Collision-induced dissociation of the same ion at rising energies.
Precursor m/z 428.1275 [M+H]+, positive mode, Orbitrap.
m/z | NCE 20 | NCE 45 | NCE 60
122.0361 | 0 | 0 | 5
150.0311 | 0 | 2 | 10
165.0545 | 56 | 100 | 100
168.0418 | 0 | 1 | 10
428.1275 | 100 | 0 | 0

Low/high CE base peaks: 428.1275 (C21H22N3O5S+) / 165.0545 (C9H9O3+).
Question: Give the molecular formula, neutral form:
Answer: C21H21N3O5S
Question: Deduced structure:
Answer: CCS(=O)(=O)c1ccc(-c2ccc(NC(=O)c3c(OC)cccc3OC)cc2)nn1
